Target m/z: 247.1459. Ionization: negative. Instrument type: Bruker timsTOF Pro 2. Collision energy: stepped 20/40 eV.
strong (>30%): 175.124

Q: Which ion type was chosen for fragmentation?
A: [M-H]-
Q: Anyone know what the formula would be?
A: C14H20N2O2
Q: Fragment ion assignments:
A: 175.124 C11H15N2-
Q: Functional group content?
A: amide; alcohol; aniline nitrogen; benzene ring
Q: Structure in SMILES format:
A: CC(O)C(=O)Nc1cccc(NC2CCCC2)c1
